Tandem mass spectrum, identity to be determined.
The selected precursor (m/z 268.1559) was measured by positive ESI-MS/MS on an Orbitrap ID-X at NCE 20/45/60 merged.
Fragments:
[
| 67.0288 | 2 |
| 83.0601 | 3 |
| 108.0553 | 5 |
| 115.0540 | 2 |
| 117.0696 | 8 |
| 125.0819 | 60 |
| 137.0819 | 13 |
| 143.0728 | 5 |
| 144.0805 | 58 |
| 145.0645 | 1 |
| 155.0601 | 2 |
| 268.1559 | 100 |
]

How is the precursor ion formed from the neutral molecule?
[M+H]+
Elemental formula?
C15H17N5
Candidate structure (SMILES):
Cc1cc(N)nc(NCCc2c[nH]c3ccccc23)n1
